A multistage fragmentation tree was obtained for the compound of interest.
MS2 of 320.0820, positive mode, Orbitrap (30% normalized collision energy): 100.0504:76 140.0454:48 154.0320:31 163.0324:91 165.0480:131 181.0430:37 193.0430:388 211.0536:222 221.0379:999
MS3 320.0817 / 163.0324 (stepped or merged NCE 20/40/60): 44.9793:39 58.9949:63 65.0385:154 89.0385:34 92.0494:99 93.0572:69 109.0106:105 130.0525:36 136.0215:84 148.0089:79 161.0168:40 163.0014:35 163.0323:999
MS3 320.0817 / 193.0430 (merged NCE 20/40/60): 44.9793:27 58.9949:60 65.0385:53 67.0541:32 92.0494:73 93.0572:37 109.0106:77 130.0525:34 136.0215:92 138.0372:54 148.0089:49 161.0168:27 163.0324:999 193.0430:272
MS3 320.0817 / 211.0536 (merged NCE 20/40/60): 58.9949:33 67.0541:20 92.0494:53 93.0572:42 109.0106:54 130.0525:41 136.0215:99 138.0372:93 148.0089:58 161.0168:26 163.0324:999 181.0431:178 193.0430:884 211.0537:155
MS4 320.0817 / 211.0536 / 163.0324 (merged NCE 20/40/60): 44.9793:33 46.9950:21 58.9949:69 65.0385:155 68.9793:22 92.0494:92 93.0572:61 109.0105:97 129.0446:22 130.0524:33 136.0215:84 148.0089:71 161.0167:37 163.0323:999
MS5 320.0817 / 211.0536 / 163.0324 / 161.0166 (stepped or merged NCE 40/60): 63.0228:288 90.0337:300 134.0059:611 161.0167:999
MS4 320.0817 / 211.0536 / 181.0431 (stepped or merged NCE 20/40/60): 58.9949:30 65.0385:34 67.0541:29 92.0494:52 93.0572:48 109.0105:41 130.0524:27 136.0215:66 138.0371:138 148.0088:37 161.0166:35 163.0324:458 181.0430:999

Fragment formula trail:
C13H14N5O3S+, minus C5H7N3O3 gives C8H7N2S+
C13H14N5O3S+, minus C4H5N3O2 gives C9H9N2OS+
ADDUCT	[M+H]+
FORMULA	C13H13N5O3S
SMILES	Cc1noc(NC(=O)Cn2cnc3sc(C)c(C)c3c2=O)n1
NAME	2-{5,6-dimethyl-4-oxo-3H,4H-thieno[2,3-d]pyrimidin-3-yl}-N-(3-methyl-1,2,4-oxadiazol-5-yl)acetamide
